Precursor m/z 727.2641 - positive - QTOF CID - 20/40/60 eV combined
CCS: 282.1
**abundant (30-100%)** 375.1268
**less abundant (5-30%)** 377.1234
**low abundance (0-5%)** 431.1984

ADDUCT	[2M+Na]+
FORMULA	C16H21FN4O2S
PRECURSOR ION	C32H42F2N8NaO4S2+
